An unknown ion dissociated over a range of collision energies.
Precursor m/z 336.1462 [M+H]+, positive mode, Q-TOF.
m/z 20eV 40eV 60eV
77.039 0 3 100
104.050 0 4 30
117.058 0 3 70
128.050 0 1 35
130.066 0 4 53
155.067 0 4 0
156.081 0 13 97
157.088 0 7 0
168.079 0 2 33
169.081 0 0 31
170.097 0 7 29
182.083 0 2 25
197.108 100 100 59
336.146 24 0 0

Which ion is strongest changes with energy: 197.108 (C13H13N2+) at the low end, 77.039 (C6H5+) at the high end.
FORMULA: C18H17N5O2
NAME: 6-oxo-N-({1-phenyl-1H,4H,5H,6H-cyclopenta[c]pyrazol-3-yl}methyl)-1,6-dihydropyridazine-3-carboxamide
SMILES: O=C(NCc1nn(-c2ccccc2)c2c1CCC2)c1ccc(=O)[nH]n1
